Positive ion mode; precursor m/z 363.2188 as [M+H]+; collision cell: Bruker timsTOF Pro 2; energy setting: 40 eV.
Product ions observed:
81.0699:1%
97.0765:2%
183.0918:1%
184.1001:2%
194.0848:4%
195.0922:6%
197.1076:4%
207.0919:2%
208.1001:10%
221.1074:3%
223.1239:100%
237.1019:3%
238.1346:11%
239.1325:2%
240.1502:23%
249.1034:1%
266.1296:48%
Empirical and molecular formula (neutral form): C22H26N4O. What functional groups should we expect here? urea; benzene ring; piperidine; pyrimidine. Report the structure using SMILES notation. O=C(NC1CC=CCC1)N1CCC(c2nccc(-c3ccccc3)n2)CC1.
